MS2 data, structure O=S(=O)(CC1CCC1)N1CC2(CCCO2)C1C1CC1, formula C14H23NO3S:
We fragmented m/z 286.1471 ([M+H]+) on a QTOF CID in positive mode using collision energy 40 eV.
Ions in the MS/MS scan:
- ABUNDANT (>30%): 79.055 91.055 93.071 94.065 95.049 108.081 110.097 123.081 137.097
- LESS ABUNDANT (5-30%): 67.055 77.039 154.123
